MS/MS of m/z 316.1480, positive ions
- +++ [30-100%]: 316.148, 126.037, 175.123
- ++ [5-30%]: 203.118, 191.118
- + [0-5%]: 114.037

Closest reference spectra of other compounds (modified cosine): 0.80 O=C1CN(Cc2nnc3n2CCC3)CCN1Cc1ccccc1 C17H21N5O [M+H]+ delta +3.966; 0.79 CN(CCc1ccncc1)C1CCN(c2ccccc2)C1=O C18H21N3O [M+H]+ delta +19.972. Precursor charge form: [M+H]+. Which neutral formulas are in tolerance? C17H21N3OS (+0.6 ppm), C13H24ClF2NO3 (-1.8 ppm), C15H23FNO3P (+2.4 ppm); 16 CHNOPSFCl formulas within 5 ppm. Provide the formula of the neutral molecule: C17H21N3OS. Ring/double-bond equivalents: 9. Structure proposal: Cc1nc(C)c(CN2CCN(Cc3ccccc3)C(=O)C2)s1. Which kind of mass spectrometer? Orbitrap ID-X. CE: NCE 20.
